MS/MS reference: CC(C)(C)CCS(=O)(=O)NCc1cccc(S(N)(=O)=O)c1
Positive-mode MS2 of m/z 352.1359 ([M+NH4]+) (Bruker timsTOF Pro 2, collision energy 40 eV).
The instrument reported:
big peaks (>30%) | 170.0273 [C7H8NO2S+]
mid-size peaks (5-30%) | 91.0549 [C7H7+],166.0322 [C8H8NOS+],77.0400 [C6H5+],173.1325,79.0553 [C6H7+],152.0175 [C7H6NOS+]
small peaks (<5%) | 145.1023,201.1063,131.0841,166.0432,89.0387 [C7H5+]
